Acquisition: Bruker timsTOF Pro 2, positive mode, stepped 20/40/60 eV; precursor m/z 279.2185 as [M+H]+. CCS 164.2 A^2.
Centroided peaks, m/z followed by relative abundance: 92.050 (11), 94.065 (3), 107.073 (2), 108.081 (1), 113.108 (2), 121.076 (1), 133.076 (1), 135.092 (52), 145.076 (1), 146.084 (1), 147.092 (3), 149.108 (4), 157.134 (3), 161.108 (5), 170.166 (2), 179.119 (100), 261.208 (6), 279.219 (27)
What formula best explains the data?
C15H26N4O
Annotated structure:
Cc1ccnc(N(C)CC(O)CN2CCN(C)CC2)c1
Chemical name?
1-[methyl(4-methylpyridin-2-yl)amino]-3-(4-methylpiperazin-1-yl)propan-2-ol
